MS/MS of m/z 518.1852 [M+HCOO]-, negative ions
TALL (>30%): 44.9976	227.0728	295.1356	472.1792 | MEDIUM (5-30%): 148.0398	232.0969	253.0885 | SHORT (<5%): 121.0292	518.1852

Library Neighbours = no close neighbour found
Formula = C26H24FN5O3
Precursor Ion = C27H25FN5O5-
Smiles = C1(C(=O)NCc2ccc3c(c2)OCO3)CCCN(c2nccn3nc(-c4ccc(F)cc4)cc23)C1
Name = N-[(2H-1,3-BENZODIOXOL-5-YL)METHYL]-1-[2-(4-FLUOROPHENYL)PYRAZOLO[1,5-A]PYRAZIN-4-YL]PIPERIDINE-3-CARBOXAMIDE
Instrument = Orbitrap ID-X
Collision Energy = stepped or merged NCE 15/20/60
